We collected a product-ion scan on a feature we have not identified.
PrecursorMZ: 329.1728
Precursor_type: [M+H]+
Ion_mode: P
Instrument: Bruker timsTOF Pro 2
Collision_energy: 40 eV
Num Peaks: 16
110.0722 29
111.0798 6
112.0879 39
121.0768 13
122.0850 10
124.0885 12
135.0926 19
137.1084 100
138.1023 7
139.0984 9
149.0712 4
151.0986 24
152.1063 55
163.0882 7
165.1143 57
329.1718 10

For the [M+H]+ case the neutral comes to 329.1728 - 1.0073 = 328.1655 Da.
Exam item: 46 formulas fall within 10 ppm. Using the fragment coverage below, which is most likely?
C13H21FN6O3 -1.2 ppm, 98%
C16H20N6O2 +2.3 ppm, 98%
C11H21ClN10 +4.9 ppm, 98%
In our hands C16H20N6O2 and C11H21ClN10 covered the product ions equally; we went with C16H20N6O2 (+2.3 ppm, RDBE 10).
Product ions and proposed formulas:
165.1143 C8H13N4+, loss of C8H8N2O2
151.0986 C7H11N4+, loss of C9H10N2O2
137.1084 C8H13N2+, loss of C8H8N4O2
112.0879 C5H10N3+, loss of C11H11N3O2
110.0722 C5H8N3+, loss of C11H13N3O2
Product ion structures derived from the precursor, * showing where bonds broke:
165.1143 *CN1CCn2c(CC)nnc2C1
151.0986 *N1CCn2c(CC)nnc2C1
Note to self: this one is C(#N)c1c(NC(=O)CN2CCn3c(CC)nnc3C2)oc(C)c1C, C16H20N6O2.
